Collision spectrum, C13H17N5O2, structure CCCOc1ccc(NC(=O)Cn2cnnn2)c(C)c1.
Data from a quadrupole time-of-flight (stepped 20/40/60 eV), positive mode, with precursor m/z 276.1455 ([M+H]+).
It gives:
77.039 = 22 [C6H5+]
91.055 = 15 [C7H7+]
107.049 = 13 [C7H7O+]
120.045 = 22 [C7H6NO+]
121.052 = 14
122.060 = 67 [C7H8NO+]
132.045 = 26 [C8H6NO+]
136.076 = 43 [C8H10NO+]
149.048 = 23
149.072 = 57
149.095 = 11 [C10H13O+]
164.071 = 44 [C9H10NO2+]
191.118 = 100
220.145 = 53
248.141 = 59
Ion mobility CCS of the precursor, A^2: 176.3
